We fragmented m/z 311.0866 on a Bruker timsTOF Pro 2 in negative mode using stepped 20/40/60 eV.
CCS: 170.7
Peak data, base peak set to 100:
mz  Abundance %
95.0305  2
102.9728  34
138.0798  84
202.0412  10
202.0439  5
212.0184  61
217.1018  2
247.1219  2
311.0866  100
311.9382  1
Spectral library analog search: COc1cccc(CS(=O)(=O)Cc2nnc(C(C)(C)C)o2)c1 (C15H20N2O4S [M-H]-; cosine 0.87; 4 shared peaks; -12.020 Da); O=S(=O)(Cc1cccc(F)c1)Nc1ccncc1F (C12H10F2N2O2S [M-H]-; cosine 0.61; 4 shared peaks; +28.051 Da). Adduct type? [M-H]-. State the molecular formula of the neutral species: C14H17FN2O3S. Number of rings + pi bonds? 7. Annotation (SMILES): c1cc(CS(=O)(=O)Cc2nnc(C(C)(C)C)o2)ccc1F.
